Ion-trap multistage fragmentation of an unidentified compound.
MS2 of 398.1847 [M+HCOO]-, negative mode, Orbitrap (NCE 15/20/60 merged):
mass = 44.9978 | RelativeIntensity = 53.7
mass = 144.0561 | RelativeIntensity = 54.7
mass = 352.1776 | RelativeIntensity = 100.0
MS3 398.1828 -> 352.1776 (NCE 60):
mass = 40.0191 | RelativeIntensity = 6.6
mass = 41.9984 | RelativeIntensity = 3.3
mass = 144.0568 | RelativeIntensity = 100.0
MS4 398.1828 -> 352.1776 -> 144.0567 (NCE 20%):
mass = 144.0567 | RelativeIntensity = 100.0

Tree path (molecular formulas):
C20H24N5O4- -(CH2O2)-> C19H22N5O2- -(C11H16N2O2)-> C8H6N3-
Question: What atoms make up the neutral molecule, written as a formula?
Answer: C19H23N5O2
Question: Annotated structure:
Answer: O=C(NC1CCN(C2CCCCC2)C1=O)c1ccnc(-c2ncc[nH]2)c1
